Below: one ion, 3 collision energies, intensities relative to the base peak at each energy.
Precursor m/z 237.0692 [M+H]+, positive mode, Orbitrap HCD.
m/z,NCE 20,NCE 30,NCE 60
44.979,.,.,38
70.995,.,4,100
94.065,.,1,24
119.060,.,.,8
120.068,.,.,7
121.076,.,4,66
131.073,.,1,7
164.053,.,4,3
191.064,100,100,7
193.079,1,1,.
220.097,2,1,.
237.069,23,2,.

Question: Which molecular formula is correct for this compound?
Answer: C11H12N2O2S
Question: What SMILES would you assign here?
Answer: Cc1ccc(C)n1-c1nc(CC(=O)O)cs1
